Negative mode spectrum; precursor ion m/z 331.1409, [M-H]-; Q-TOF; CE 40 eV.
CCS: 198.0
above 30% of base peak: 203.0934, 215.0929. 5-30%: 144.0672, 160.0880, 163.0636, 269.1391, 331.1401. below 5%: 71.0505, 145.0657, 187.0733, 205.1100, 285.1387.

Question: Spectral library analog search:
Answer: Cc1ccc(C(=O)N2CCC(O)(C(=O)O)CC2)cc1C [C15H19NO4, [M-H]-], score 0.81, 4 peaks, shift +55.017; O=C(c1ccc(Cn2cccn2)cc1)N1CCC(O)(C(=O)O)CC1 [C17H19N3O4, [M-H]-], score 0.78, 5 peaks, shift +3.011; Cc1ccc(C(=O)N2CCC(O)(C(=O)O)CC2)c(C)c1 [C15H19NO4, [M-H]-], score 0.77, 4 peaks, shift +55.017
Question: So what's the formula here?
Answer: C16H20N4O4
Question: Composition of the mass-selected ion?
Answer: C16H19N4O4-
Question: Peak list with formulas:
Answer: 269.1391 C15H17N4O-; 215.0929 C11H11N4O-; 203.0934 C10H11N4O-; 160.0880 C9H10N3-; 144.0672 C6H10NO3-
Question: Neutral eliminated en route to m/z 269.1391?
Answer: CH2O3
Question: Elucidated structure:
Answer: Cc1cc(C)n2nc(C)c(C(=O)N3CCC(O)(C(=O)O)CC3)c2n1
